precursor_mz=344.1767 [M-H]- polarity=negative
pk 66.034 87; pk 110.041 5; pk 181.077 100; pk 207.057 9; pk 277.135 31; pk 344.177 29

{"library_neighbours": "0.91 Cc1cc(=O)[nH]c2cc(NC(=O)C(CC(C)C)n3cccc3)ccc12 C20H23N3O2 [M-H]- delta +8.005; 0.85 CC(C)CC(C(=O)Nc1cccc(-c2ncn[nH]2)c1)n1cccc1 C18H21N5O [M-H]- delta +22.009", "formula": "C19H24FN3O2", "smiles": "CC(C)CC(C(=O)Nc1ccc(F)c(C(=O)N(C)C)c1)n1cccc1", "instrument": "Orbitrap ID-X", "collision_energy": "NCE 45"}
